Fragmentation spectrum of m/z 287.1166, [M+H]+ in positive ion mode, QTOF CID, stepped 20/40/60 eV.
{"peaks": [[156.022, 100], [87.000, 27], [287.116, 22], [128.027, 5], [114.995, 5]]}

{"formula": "C13H19ClN2O3", "rdbe": "5", "smiles": "COc1ncc(CN2CCC(O)C(CO)C2)cc1Cl"}
